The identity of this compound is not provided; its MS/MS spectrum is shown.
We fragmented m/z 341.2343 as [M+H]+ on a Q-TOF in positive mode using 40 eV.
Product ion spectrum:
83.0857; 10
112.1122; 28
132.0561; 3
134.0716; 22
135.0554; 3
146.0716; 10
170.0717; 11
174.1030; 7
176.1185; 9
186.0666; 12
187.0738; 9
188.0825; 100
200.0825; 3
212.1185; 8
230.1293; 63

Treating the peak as [M+H]+ leaves a neutral of 341.2343 - 1.0073 = 340.2270 Da.
A 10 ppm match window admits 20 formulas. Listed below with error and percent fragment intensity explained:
C12H30ClFN8 +1.2 ppm, 72%
C20H28N4O +2.1 ppm, 100%
C10H26F2N10O +3.3 ppm, 37%
C12H32N6O3S +4.0 ppm, 39%
C13H25FN10 +6.6 ppm, 30%
Preferred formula C20H28N4O -- +2.1 ppm, RDBE 9, strongest fragment support.
Going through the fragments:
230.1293 C13H16N3O+, loss of C7H13N
188.0825 C10H10N3O+, loss of C10H19N
187.0738 C10H9N3O+, loss of C10H20N
186.0666 C10H8N3O+, loss of C10H21N
170.0717 C10H8N3+, loss of C10H21NO
146.0716 C8H8N3+, loss of C12H21NO
134.0716 C7H8N3+, loss of C13H21NO
112.1122 C7H14N+, loss of C13H15N3O
83.0857 C6H11+, loss of C14H18N4O
Putative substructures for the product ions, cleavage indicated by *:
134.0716 *Nc1ccc2cnn(*)c2c1
83.0857 *C1CCCCC1
The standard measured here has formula C20H28N4O and structure C1CCCC(N2CC(C(=O)Nc3ccc4cnn(C(C)C)c4c3)C2)C1.
